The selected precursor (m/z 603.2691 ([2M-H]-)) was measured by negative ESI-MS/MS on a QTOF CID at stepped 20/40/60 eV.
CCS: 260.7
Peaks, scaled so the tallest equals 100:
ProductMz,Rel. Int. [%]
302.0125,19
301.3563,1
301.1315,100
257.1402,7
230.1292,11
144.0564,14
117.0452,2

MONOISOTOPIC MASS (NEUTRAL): 302.1379. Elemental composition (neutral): C15H18N4O3. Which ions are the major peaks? 301.1315 C15H17N4O3-; 257.1402 C14H17N4O-; 144.0564 C8H6N3-. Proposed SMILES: CCC(C)C(NC(=O)c1cnn(-c2cccnc2)c1)C(=O)O. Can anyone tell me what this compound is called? (2S,3S)-3-methyl-2-{[1-(pyridin-3-yl)-1H-pyrazol-4-yl]formamido}pentanoic acid.
